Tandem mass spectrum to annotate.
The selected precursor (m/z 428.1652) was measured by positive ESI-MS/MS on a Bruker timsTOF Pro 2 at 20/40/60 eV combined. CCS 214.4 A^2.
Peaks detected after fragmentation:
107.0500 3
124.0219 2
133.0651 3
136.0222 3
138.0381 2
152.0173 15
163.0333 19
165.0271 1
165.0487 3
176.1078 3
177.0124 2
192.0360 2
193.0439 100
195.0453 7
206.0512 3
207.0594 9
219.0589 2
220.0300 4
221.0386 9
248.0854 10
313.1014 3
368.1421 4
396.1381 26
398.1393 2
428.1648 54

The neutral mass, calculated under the [M+H]+ assumption, is 428.1652 - 1.0073 = 427.1579 Da.
Of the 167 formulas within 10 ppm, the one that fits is C22H25N3O4S (+3.2 ppm, RDBE 12).
Fragment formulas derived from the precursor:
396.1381 C21H22N3O3S+, loss of methanol (CH4O)
368.1421 C20H22N3O2S+, loss of C2H4O2
248.0854 C12H14N3OS+, loss of C10H12O3
220.0300 C10H8N2O2S+, loss of C12H18NO2
207.0594 C10H11N2OS+, loss of C12H15NO3
193.0439 C9H9N2OS+, loss of C13H17NO3
163.0333 C8H7N2S+, loss of C14H19NO4
Best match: COCc1nc(OC)c2c(C)c(C(=O)N3CCC(c4ccc(O)cc4)CC3)sc2n1 [C22H25N3O4S]
